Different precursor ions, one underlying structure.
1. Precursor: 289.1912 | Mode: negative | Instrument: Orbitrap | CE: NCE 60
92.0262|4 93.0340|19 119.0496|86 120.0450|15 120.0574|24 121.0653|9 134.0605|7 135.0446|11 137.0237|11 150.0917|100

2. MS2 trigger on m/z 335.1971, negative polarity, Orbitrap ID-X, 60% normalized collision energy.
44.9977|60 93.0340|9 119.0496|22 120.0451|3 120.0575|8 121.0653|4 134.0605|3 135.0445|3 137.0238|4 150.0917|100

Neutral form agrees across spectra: 290.1985 from 289.1912 as [M-H]-; 290.1989 from 335.1971 as [M+HCOO]-.
Question: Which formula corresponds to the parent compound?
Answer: C17H26N2O2
Question: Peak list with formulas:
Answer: from the [M-H]- precursor, 150.0917 C9H12NO-; 121.0653 C8H9O-; 120.0574 C8H8O-; 119.0496 C8H7O-; 93.0340 C6H5O-
Question: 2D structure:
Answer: CC(c1cccc(O)c1)N(C)C(=O)NC1CCCCCC1
